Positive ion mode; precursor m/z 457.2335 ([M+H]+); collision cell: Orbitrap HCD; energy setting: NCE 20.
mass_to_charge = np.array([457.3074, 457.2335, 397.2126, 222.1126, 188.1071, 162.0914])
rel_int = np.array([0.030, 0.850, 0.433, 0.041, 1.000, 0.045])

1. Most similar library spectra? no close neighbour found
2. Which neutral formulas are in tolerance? C25H32N2O6 (+0.4 ppm), C20H32F4N2O5 (+3.3 ppm), C18H34F6N2O2S (+3.7 ppm); 69 CHNOPSFCl formulas within 5 ppm
3. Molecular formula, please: C25H32N2O6
4. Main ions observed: 397.2126 C23H29N2O4+; 222.1126 C12H16NO3+; 188.1071 C12H14NO+; 162.0914 C10H12NO+
5. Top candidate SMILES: CCC12C=CCN3CCC4(c5ccc(OC)cc5N(C)C4C(O)(C(=O)OC)C1OC(C)=O)C32
6. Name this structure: Vindoline
7. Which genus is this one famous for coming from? Catharanthus
